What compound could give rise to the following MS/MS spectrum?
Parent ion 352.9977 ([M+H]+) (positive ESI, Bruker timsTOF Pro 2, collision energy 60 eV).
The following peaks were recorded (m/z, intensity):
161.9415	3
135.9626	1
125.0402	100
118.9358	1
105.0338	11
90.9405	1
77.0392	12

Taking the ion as [M+H]+, the neutral mass is 352.9977 - 1.0073 = 351.9904 Da.
Elemental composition C12H8ClF3N2O3S (+2.3 ppm, RDBE 8), picked from 146 formulas within 10 ppm.
Fragment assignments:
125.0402 C7H6FO+, loss of C5H3ClF2N2O2S
105.0338 C7H5O+, loss of C5H4ClF3N2O2S
Product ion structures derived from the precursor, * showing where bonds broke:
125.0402 *Cc1ccc(O*)c(F)c1
The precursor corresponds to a C12H8ClF3N2O3S species with structure O=C(NCc1ccc(OC(F)F)c(F)c1)c1snc(O)c1Cl.
